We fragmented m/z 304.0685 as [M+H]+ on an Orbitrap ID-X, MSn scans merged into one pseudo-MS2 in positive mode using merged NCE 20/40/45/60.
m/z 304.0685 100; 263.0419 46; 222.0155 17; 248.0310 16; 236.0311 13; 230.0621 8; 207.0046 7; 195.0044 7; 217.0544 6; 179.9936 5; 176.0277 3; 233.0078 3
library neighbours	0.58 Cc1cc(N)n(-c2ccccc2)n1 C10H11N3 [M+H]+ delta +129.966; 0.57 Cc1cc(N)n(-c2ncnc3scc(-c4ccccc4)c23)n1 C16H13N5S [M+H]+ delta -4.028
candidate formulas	C13H13N5S2 (0.0 ppm), C7H12F3N5O3S (-0.2 ppm), C8H16F2N3O3PS (-1.9 ppm), C10H14N3O6P (-2.6 ppm), C9H13ClF3N3O3 (+4.9 ppm); 28 CHNOPSFCl formulas within 5 ppm
formula	C13H13N5S2
fragments	176.0277 C8H6N3S+
smiles	CNc1nc(-c2cccc(-c3csc(NC)n3)n2)cs1
